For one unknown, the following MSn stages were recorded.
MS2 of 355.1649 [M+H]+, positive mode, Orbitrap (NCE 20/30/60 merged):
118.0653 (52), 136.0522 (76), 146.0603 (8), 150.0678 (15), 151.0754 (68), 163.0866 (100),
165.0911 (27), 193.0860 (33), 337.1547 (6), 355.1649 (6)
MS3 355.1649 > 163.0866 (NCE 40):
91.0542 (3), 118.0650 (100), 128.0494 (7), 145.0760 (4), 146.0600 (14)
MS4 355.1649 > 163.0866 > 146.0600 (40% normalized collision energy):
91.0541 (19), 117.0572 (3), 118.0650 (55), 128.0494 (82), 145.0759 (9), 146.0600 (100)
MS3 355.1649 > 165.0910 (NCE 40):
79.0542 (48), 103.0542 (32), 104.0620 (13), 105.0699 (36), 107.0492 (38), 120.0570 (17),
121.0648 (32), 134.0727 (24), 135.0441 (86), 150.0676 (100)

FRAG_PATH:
C20H23N2O4+ -(C11H12O3)-> C9H11N2O+ -(H3N)-> C9H8NO+
C20H23N2O4+ -(C10H10N2O2)-> C10H13O2+
Q: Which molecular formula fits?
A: C20H22N2O4
Q: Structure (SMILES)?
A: COc1cccc(CCC(=O)NC2Cc3ccccc3NC2=O)c1OC
